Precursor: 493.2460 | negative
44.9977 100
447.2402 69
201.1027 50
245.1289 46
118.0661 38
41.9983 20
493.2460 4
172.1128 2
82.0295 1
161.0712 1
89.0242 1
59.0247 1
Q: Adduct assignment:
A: [M+HCOO]-
Q: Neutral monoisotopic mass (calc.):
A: 448.2474
Q: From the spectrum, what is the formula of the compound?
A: C26H32N4O3
Q: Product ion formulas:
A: 447.2402 C26H31N4O3-; 245.1289 C14H17N2O2-; 201.1027 C12H13N2O-; 118.0661 C8H8N-; 41.9983 CNO-
Q: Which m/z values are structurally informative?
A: 41.9983 = cyanate
Q: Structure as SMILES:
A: C1(NC(=O)Nc2ccc(C(C)NC(=O)N3CC(c4ccccc4)C4COCCC43)cc2)CC1
Q: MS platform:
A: Orbitrap ID-X, MSn scans merged into one pseudo-MS2
Q: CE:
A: stepped or merged NCE 15/20/40/60
